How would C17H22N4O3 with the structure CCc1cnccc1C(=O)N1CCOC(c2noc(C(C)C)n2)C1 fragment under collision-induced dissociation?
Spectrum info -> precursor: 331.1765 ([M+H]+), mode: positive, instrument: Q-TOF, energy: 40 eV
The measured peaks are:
134.0606;100 106.0655;32 219.1133;14 246.1238;6 331.1764;5 116.0497;4 108.0803;4 79.0541;3 78.0338;3 262.1182;2
